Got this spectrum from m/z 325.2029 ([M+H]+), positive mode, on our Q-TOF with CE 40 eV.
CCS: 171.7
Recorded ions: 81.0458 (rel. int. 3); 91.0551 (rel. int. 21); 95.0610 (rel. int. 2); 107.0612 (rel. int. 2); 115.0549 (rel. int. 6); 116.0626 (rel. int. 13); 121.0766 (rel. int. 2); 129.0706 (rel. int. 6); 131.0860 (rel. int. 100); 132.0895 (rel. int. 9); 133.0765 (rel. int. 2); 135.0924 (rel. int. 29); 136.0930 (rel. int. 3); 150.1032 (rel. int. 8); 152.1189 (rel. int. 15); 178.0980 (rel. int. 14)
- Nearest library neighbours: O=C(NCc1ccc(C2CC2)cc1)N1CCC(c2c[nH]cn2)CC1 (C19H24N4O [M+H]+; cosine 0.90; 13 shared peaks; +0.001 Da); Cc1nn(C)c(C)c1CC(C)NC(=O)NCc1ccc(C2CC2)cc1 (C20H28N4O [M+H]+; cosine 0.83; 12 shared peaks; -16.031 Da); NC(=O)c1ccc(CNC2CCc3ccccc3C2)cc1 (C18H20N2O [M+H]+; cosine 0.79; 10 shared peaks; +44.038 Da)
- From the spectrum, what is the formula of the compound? C19H24N4O
- Identify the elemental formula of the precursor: C19H25N4O+
- Major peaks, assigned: 178.0980 C9H12N3O+; 152.1189 C8H14N3+; 135.0924 C8H11N2+; 131.0860 C10H11+; 91.0551 C7H7+
- Annotated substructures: urea; benzene ring; piperidine; pyrazole
- Structure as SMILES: O=C(NCc1ccc(C2CC2)cc1)N1CCC(c2ccn[nH]2)CC1
